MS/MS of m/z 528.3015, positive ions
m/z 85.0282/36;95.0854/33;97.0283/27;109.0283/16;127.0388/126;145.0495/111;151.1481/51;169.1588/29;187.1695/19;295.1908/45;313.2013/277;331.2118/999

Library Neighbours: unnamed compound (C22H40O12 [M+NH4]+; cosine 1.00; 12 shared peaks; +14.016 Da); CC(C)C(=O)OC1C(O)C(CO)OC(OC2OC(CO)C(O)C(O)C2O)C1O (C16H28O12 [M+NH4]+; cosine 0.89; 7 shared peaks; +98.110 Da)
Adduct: [M+NH4]+
Neutral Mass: 510.2676
Formula: C23H42O12
Fragments: 331.2118 C17H31O6+; 313.2013 C17H29O5+; 127.0388 C6H7O3+
Smiles: C1(COC(=O)CCCCCCCC(C)C)OC(OC2OC(CO)C(O)C(O)C2O)C(O)C(O)C1O
Instrument: Orbitrap ID-X
Collision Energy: NCE 20%
